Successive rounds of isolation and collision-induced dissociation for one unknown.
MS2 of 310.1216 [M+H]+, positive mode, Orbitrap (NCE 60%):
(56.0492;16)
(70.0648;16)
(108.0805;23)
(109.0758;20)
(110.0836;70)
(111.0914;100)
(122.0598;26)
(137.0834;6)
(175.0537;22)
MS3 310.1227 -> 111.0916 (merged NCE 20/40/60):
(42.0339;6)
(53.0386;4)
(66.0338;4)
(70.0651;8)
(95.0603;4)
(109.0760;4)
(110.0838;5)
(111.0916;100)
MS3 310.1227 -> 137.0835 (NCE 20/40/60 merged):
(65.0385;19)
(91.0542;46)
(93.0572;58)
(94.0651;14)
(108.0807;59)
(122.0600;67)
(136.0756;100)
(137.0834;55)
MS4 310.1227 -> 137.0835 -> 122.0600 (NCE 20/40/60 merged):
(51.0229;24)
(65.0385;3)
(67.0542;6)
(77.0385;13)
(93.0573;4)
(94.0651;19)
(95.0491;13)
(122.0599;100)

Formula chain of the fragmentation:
C14H20N3O3S+ -(C8H9NO3S)-> C6H11N2+
C14H20N3O3S+ -(C6H9N2O2S)-> C8H11NO+ -(CH3)-> C7H8NO+
formula	C14H19N3O3S
smiles	O=S(=O)(Nc1cc(CC)ccc1O)c1c(C)nn(C)c1C
